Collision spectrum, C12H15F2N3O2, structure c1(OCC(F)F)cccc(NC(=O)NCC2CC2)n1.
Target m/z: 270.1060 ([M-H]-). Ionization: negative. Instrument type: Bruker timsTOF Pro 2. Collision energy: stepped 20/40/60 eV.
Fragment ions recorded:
133.0412:100 [C7H5N2O-]
173.0528:85 [C7H7F2N2O-]
92.0148:48
153.0471:20 [C7H6FN2O-]
109.0406:6 [C5H5N2O-]
91.0295:3 [C5H3N2-]
CCS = 164.1
